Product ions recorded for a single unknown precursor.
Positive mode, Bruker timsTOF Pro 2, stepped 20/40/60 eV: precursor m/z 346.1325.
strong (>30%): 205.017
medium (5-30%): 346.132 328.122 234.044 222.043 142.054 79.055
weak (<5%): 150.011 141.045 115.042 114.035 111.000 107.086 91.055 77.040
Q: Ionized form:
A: [M+H]+
Q: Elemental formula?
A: C18H20ClN3O2
Q: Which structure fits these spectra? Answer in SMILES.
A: c1cn(-c2ccc(Cl)cc2)nc1C(=O)N1CCC(O)C12CCCC2
